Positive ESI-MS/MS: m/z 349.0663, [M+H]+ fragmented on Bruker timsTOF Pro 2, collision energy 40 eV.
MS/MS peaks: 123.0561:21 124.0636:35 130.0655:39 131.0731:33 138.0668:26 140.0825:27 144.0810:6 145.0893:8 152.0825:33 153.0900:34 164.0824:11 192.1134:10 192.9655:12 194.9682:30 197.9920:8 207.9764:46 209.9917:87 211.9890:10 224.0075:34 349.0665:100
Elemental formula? C15H17BrN4O. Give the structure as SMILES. COc1nc(C)cc(N2CCCC2c2cncc(Br)c2)n1.
